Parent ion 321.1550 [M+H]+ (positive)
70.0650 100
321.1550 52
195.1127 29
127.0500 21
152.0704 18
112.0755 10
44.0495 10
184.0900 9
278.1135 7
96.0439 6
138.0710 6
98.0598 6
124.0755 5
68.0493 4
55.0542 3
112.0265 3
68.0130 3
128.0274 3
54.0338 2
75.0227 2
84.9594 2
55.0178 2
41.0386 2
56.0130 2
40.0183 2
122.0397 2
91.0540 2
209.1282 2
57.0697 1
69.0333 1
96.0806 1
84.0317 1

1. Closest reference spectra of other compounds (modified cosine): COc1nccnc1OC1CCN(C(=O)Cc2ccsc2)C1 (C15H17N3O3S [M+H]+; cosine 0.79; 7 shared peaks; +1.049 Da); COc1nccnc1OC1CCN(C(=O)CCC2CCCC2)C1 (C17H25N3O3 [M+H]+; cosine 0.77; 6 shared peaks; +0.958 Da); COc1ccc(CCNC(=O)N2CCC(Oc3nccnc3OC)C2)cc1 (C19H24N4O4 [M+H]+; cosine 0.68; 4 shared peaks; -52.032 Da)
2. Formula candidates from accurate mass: C10H21ClN8O2 (+0.4 ppm), C15H28O3S2 (-0.8 ppm), C15H20N4O4 (-2.3 ppm), C15H26ClFN2S (-3.8 ppm); 14 CHNOPSFCl formulas within 5 ppm
3. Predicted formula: C15H20N4O4
4. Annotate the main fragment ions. 195.1127 C10H15N2O2+; 152.0704 C8H10NO2+; 127.0500 C5H7N2O2+; 112.0755 C6H10NO+; 70.0650 C4H8N+
5. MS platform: Orbitrap ID-X, MSn scans merged into one pseudo-MS2
6. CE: NCE 20/30/40/60 merged
